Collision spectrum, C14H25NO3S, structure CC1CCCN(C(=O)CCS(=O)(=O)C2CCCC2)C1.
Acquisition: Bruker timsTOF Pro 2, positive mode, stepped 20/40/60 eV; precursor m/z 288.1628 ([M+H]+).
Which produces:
100.1126 283 C6H14N+
102.9856 83 C3H3O2S+
120.9961 115 C3H5O3S+
126.0919 153 C7H12NO+
154.1230 778 C9H16NO+
202.0898 431 C9H16NO2S+
220.1005 127 C9H18NO3S+
288.1632 999 C14H26NO3S+
